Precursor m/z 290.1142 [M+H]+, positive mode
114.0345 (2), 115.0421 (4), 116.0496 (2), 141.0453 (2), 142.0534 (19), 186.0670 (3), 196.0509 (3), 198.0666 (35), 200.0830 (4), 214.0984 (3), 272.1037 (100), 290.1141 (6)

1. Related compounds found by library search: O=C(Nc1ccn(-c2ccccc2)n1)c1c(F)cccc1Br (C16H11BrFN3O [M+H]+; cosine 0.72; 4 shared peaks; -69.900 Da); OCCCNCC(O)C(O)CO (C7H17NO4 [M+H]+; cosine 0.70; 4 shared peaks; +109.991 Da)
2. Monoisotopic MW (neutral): 289.1063
3. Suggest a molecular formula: C14H15N3O4
4. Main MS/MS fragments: 272.1037 C14H14N3O3+, 198.0666 C11H8N3O+, 142.0534 C9H6N2+
5. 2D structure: CCOCC(=O)Nc1cccc(-n2ccc(C(=O)O)n2)c1
6. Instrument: Bruker timsTOF Pro 2
7. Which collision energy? stepped 20/40/60 eV
8. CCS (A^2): 173.3
